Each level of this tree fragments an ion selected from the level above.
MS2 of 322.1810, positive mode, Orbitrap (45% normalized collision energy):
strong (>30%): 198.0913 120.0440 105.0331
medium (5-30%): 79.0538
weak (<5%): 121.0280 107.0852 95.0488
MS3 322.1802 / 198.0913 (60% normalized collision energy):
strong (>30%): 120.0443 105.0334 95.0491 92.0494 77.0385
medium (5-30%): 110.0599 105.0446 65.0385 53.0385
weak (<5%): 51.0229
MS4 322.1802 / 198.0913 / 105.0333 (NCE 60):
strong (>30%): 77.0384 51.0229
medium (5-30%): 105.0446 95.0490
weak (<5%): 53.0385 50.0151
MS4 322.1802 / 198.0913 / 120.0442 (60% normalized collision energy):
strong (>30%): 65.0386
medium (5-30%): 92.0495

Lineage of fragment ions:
C21H24NO2+, minus C8H12O gives C13H12NO+, minus C6H7N gives C7H5O+
C21H24NO2+, minus C8H12O gives C13H12NO+, minus C6H6 gives C7H6NO+
- PRECURSOR_TYPE: [M+H]+
- Based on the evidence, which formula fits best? C21H23NO2
- SMILES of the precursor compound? C1(CCC(=O)Nc2ccc(C(=O)c3ccccc3)cc2)CCCC1
- Name: N-(4-benzoylphenyl)-3-cyclopentylpropanamide
